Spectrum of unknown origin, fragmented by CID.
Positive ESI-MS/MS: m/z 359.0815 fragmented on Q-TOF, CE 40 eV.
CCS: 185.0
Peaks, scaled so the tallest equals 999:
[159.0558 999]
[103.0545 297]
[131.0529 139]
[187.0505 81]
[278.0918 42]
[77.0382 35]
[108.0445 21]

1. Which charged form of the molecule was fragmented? [M+H]+
2. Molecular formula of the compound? C16H14N4O4S
3. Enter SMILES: O=S(N)(=O)c1ccc(NC(=O)Cc2n[nH]c(=O)c3ccccc23)cc1
